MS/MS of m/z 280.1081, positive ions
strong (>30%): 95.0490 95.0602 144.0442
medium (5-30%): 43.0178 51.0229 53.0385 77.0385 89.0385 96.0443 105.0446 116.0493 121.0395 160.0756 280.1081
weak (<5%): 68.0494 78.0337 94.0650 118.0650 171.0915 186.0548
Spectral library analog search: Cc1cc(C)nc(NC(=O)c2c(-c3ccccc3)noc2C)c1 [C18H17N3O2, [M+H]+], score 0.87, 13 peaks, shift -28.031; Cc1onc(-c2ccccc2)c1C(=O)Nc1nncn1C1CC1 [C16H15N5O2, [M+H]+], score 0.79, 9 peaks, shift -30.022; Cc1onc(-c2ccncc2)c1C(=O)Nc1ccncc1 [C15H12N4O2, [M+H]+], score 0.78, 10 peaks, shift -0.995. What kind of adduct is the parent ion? [M+H]+. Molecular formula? C16H13N3O2. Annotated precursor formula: C16H14N3O2+. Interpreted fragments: 186.0548 C11H8NO2+; 160.0756 C10H10NO+; 144.0442 C9H6NO+; 121.0395 C6H5N2O+; 116.0493 C8H6N+; 105.0446 C6H5N2+; 95.0602 C5H7N2+; 77.0385 C6H5+. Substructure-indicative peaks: 77.0385 = phenyl. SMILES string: Cc1onc(-c2ccccc2)c1C(=O)Nc1ccncc1. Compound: 5-methyl-3-phenyl-N-(pyridin-4-yl)-1,2-oxazole-4-carboxamide. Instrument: Orbitrap ID-X, MSn scans merged into one pseudo-MS2. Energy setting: NCE 20/30/40/60 merged.
